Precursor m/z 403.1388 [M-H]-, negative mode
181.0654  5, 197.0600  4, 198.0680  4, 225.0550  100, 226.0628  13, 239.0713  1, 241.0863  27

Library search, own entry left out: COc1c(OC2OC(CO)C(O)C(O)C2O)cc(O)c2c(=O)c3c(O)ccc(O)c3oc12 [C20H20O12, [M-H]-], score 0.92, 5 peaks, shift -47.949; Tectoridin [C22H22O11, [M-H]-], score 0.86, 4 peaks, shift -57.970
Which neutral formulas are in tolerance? C15H25N4O7P (0.0 ppm), C21H24O8 (-2.6 ppm), C9H22ClF5N8O2 (-3.4 ppm); 78 CHNOPSFCl formulas within 5 ppm
Which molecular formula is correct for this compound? C21H24O8
What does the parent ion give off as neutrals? C6H10O5 (an anhydrohexose) to 241.0863
State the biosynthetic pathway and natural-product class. Shikimates and Phenylpropanoids; Stilbenoids
Which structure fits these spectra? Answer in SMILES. COc1cc(O)cc(C=Cc2ccc(OC3OC(CO)C(O)C(O)C3O)cc2)c1
What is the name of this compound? Pinostilbenoside
Which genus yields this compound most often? Pinus
MS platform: Orbitrap ID-X
Collision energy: NCE 60%
